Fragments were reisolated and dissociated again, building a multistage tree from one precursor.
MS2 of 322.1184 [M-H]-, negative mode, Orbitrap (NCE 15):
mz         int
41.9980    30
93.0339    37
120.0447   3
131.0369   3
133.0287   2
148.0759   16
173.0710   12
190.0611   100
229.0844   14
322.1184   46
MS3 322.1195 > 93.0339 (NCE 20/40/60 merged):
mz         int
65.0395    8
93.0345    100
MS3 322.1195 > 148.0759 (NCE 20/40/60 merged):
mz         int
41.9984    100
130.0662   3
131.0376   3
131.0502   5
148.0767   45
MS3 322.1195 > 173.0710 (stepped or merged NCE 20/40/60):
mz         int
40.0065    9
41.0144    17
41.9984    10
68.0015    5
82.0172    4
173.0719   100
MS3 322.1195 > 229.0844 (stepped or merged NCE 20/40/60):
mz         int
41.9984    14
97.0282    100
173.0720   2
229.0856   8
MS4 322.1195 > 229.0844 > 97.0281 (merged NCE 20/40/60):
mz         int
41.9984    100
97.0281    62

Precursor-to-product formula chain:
C18H16N3O3- -(C12H11N3O2)-> C6H5O-
C18H16N3O3- -(C9H6N2O2)-> C9H10NO-
C18H16N3O3- -(C6H5O)-> C12H11N3O2- -(C9H8O)-> C3H3N3O-
- Candidate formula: C18H17N3O3
- SMILES: O=C(CCc1ccccc1)Nc1nnc(COc2ccccc2)o1
